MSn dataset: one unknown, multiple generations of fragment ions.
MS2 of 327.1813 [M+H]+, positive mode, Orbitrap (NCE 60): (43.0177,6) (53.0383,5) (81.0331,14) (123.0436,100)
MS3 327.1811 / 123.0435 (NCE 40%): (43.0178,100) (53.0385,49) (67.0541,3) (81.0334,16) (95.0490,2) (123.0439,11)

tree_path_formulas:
C18H23N4O2+, minus C11H16N4 gives C7H7O2+
FORMULA	C18H22N4O2
SMILES	Cc1ccnc(N2CC3CN(C(=O)c4cc(C)oc4C)CC3C2)n1
